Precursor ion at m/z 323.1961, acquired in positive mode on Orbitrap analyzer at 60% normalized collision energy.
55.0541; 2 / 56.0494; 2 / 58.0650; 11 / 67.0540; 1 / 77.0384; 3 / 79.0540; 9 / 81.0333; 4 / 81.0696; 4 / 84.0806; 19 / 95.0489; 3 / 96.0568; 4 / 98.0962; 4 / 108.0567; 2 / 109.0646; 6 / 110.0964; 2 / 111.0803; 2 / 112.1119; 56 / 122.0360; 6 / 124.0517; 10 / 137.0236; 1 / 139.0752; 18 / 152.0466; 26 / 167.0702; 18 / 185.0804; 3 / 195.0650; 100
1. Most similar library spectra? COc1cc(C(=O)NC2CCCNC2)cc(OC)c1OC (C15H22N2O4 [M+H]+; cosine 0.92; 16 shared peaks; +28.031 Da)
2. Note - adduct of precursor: [M+H]+
3. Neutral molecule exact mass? 322.1893
4. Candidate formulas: C12H27ClN6O2 (+1.3 ppm), C17H26N2O4 (-1.3 ppm), C11H27N6O3P (+1.9 ppm), C10H26N8O2S (-3.5 ppm); 11 CHNOPSFCl formulas within 5 ppm
5. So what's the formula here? C17H26N2O4
6. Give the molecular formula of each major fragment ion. 195.0650 C10H11O4+; 152.0466 C8H8O3+; 139.0752 C8H11O2+; 112.1119 C7H14N+; 84.0806 C5H10N+
7. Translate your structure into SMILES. CCN1CCCC1CNC(=O)c1cc(OC)c(OC)c(OC)c1
